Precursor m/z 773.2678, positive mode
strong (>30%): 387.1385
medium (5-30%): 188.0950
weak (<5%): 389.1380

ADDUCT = [2M+H]+
NEUTRAL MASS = 386.1300
FORMULA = C20H22N2O4S
FRAGMENTS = 188.0950 C11H12N2O+
SMILES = O=c1cc(CC)[nH]c2ccc(NS(=O)(=O)c3cc(C)c(OC)c(C)c3)cc12
INSTRUMENT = Bruker timsTOF Pro 2
COLLISION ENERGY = 20/40/60 eV combined
CCS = 275.1
